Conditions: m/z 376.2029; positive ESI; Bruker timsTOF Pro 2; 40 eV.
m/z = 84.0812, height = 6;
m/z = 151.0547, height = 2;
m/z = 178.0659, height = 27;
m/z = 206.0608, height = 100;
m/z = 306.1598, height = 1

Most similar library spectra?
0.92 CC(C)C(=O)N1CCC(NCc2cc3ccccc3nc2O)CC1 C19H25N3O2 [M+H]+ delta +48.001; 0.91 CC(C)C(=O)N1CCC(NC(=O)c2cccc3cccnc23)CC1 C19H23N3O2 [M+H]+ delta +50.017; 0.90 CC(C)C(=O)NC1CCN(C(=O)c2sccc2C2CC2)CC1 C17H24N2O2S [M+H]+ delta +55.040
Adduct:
[M+H]+
Neutral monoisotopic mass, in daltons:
375.1947
Deduce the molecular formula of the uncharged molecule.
C23H25N3O2
Anything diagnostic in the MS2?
84.0812 = tetrahydropyridinium (piperidine type)
Assigned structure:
CC(C)C(=O)N1CCC(NC(=O)c2ccccc2-c2ccccc2C#N)CC1
